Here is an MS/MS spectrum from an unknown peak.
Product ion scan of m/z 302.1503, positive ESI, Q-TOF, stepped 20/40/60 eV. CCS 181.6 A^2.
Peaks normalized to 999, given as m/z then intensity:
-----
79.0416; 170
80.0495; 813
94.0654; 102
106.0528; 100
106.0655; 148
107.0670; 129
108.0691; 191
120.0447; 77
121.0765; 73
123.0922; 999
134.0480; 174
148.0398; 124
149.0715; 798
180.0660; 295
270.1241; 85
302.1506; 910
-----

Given [M+H]+, one obtains M = 302.1503 - 1.0073 = 301.1430 Da.
Mass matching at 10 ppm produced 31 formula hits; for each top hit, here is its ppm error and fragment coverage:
C16H19N3O3 +1.3 ppm, 93%
C13H20FN3O4 -2.5 ppm, 88%
C10H20N7O2P +4.7 ppm, 90%
C13H23N3O3S -9.9 ppm, 88%
In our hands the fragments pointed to C16H19N3O3: +1.3 ppm, RDBE 9.
Reading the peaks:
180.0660 C9H10NO3+, loss of C7H10N2
149.0715 C8H9N2O+, loss of C8H11NO2
134.0480 C7H6N2O+, loss of C9H14NO2
123.0922 C7H11N2+, loss of C9H9NO3
108.0691 C6H8N2+, loss of C10H12NO3
80.0495 C5H6N+, loss of C11H14N2O3
79.0416 C5H5N+, loss of C11H15N2O3
Cleaved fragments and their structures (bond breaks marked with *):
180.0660 *C(=O)c1[nH]c(C)c(C(=O)OC)c1C
149.0715 *C(=O)NC(C)c1ccncc1
134.0480 *C(=O)NC(*)c1ccncc1
123.0922 *NC(C)c1ccncc1
Structure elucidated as COC(=O)c1c(C)[nH]c(C(=O)NC(C)c2ccncc2)c1C; its formula is C16H19N3O3.
